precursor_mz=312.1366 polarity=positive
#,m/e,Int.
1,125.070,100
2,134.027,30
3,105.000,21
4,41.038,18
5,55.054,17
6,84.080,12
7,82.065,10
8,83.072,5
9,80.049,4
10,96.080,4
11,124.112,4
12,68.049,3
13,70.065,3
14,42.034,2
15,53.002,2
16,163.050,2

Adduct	[M+H]+
Neutral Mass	311.1304
Candidate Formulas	C11H19F2N3O5 (+0.1 ppm), C13H23ClFNO4 (-2.1 ppm), C14H21N3O3S (-3.3 ppm), C12H20F3N3OS (+4.5 ppm); 18 CHNOPSFCl formulas within 5 ppm
Formula	C14H21N3O3S
Diagnostic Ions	84.080 = tetrahydropyridinium (piperidine type)
Rdbe	6
Smiles	CCc1cnc(OC2CCN(S(=O)(=O)C3CC3)CC2)nc1
Instrument	Orbitrap ID-X
Collision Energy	60% (normalized)
